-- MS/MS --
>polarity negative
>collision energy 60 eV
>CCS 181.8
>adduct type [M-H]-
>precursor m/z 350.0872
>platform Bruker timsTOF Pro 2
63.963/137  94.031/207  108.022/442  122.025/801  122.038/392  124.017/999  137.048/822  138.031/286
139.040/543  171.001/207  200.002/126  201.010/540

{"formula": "C17H18FNO4S", "smiles": "COc1cc(OC)cc(S(=O)(=O)NC2CCc3cc(F)ccc32)c1"}
